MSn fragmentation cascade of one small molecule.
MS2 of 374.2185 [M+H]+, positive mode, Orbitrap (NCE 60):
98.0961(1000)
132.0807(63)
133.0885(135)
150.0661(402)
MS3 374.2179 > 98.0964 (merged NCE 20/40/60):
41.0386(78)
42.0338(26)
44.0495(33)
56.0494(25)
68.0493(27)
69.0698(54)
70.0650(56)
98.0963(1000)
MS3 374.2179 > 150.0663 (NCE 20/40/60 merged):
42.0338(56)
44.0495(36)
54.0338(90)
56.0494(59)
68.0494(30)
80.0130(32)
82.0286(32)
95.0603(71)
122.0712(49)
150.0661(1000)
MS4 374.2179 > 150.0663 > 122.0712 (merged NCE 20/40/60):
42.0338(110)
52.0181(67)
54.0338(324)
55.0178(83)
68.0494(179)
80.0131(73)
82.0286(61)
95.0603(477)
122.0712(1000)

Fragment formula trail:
C19H28N5O3+ -(C13H16N4O3)-> C6H12N+
C19H28N5O3+ -(C12H20N2O2)-> C7H8N3O+ -(CO)-> C6H8N3+
Formula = C19H27N5O3
Smiles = Cc1cn2nc(OCC3CCN(C(=O)NCC4CCCO4)CC3)ccc2n1
